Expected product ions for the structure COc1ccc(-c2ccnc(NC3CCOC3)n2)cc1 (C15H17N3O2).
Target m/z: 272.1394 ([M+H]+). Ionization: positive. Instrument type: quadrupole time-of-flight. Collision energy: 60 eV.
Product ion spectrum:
strong (>30%): 133.0645 159.0795 183.0795 184.0873 [C11H10N3+] 185.0711 [C11H9N2O+]
medium (5-30%): 211.0743 229.1212
CCS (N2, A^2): 163.2
